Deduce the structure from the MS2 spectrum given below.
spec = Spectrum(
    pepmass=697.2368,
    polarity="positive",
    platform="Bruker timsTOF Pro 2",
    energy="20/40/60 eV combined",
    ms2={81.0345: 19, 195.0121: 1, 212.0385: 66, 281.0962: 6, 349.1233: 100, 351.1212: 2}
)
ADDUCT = [2M+H]+
FORMULA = C17H20N2O4S
NAME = N-cyclopropyl-N-[(furan-2-yl)methyl]-2,4-dimethyl-5-sulfamoylbenzamide
SMILES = Cc1cc(C)c(S(N)(=O)=O)cc1C(=O)N(Cc1ccco1)C1CC1
